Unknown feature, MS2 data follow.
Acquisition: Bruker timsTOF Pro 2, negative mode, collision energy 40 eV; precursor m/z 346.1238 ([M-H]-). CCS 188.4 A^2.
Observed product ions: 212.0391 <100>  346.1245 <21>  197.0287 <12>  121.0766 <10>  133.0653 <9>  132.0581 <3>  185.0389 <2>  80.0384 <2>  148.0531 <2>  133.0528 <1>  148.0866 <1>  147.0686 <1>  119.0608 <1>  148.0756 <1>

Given [M-H]-, one obtains M = 346.1238 + 1.0073 = 347.1311 Da.
72 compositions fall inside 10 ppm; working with C17H21N3O3S (+2.1 ppm; RDBE 9).
Explained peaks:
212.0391 C9H10NO3S-, loss of C8H10N2
197.0287 C9H9O3S-, loss of C8H11N3
133.0653 C9H9O-, loss of C8H11N3O2S
121.0766 C7H9N2-, loss of C10H11NO3S
Fragment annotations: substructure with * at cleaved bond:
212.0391 *NS(=O)(=O)c1ccc2c(c1)CC(C)O2
197.0287 *S(=O)(=O)c1ccc2c(c1)CC(C)O2
133.0653 *c1ccc2c(c1)CC(C)O2
121.0766 *C1CCn2ccnc2C1
Taken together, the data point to N-({5H,6H,7H,8H-imidazo[1,2-a]pyridin-7-yl}methyl)-2-methyl-2,3-dihydro-1-benzofuran-5-sulfonamide (C17H21N3O3S; CC1Cc2cc(S(=O)(=O)NCC3CCn4ccnc4C3)ccc2O1).
